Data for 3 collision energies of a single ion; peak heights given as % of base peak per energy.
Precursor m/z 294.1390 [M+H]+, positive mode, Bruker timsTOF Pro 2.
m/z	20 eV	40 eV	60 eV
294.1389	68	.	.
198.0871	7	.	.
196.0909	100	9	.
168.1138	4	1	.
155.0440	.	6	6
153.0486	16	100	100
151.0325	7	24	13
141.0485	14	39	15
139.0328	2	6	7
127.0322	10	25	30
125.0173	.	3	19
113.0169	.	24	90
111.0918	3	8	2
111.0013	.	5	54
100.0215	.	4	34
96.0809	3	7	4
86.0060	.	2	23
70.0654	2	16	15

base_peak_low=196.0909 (C9H14N3S+); base_peak_high=153.0486 (C7H9N2S+)
- Which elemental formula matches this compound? C13H19N5OS
- Enter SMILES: n1ccsc1N1CCCN(Cc2noc(CC)n2)CC1
